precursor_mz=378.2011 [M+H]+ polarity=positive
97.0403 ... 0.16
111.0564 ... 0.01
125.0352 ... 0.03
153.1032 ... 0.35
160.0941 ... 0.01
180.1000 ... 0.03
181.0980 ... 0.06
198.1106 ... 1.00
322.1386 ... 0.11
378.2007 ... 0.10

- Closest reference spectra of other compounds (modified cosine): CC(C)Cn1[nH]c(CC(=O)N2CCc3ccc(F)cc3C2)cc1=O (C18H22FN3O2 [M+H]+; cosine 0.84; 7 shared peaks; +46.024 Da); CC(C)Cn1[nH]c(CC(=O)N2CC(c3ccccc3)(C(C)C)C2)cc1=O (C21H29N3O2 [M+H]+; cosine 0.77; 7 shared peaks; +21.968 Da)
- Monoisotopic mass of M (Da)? 377.1926
- Best-fit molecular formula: C17H26F3N3O3
- MS2 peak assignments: 322.1386 C13H19F3N3O3+, 198.1106 C8H15F3NO+
- Substructure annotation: amide; alcohol; piperidine; pyrazole; trifluoromethyl
- What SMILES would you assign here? CC(C)Cn1[nH]c(CC(=O)N2CCC(C(C)(O)C(F)(F)F)CC2)cc1=O
- MS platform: Bruker timsTOF Pro 2
- CE: 40 eV
- Collision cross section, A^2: 191.9
